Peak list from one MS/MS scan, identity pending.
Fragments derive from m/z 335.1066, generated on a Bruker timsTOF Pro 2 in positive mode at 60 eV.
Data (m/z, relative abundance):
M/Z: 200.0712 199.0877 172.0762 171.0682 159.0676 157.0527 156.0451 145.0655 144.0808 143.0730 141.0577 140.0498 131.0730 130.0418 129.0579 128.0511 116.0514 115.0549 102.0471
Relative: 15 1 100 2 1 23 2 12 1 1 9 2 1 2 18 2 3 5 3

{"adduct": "[M+H]+", "neutral_mass": "334.0987", "precursor_ion": "C16H19N2O4S+", "fragments": "200.0712 C12H10NO2+, 172.0762 C11H10NO+, 129.0579 C9H7N+", "formula": "C16H18N2O4S", "rdbe": "9", "groups": "amide; methoxy; benzene ring; pyridine", "smiles": "COc1ccc2cc(C(=O)NC3CCS(=O)(=O)C3)c(C)nc2c1"}
